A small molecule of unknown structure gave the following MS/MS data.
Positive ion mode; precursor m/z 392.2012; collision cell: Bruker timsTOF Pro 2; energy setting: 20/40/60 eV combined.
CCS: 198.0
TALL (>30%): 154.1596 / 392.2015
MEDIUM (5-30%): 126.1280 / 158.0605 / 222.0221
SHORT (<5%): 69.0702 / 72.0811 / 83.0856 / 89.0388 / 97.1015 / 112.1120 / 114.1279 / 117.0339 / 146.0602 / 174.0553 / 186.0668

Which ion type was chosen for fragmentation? [M+H]+
How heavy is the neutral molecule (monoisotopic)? 391.1930
Q: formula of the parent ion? C20H30N3O3S+
Which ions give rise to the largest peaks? 222.0221 C10H8NO3S+; 158.0605 C10H8NO+; 154.1596 C10H20N+; 126.1280 C8H16N+; 114.1279 C7H16N+
Which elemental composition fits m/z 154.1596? C10H20N+
Q: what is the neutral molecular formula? C20H29N3O3S
Sum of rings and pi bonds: 8
Which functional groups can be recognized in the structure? tertiary amine; sulfonamide; benzene ring; piperidine
Proposed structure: Cc1nc(-c2ccc(S(=O)(=O)NC(C)CN3CC(C)CC(C)C3)cc2)co1
